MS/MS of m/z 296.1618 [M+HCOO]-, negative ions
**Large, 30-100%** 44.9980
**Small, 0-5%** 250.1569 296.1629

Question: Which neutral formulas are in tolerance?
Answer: C13H21N3O2 (+0.9 ppm), C10H22FN3O3 (-3.7 ppm), C8H22ClN7 (+4.3 ppm)
Question: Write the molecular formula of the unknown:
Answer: C13H21N3O2
Question: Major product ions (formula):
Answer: 250.1569 C13H20N3O2-
Question: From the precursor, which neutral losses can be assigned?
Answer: CH2O2 (formic acid from the adduct) to 250.1569
Question: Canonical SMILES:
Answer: Cn1cc(C(=O)NCC2(O)CCCCCC2)cn1
Question: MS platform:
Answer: Orbitrap ID-X
Question: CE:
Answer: NCE 15
